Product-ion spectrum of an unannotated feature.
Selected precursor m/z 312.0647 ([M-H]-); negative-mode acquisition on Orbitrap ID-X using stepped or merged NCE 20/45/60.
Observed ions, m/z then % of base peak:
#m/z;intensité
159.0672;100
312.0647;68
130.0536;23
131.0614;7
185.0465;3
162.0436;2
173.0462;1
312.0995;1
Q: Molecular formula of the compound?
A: C15H12ClN5O
Q: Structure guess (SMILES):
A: O=C(Cc1nc(-c2ccccn2)n[nH]1)Nc1ccc(Cl)cc1
